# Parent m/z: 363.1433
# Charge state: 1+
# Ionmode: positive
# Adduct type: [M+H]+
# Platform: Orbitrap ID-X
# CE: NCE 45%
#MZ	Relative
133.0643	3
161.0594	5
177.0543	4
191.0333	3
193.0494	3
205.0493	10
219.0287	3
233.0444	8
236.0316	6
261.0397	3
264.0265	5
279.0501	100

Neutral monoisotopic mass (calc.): 362.1366
Annotated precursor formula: C19H23O7+
MS2 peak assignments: 279.0501 C13H11O7+; 233.0444 C12H9O5+; 205.0493 C11H9O4+
m/z 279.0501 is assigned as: C13H11O7+
Mass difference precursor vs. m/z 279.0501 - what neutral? C6H12
State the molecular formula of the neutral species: C19H22O7
How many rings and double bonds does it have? 9
List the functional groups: ester, phenol, methoxy, benzene ring
So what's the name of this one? CU-CPT22
Identify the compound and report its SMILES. CCCCCCOC(=O)c1cc(=O)c(O)c2c(O)c(O)c(OC)cc2c1
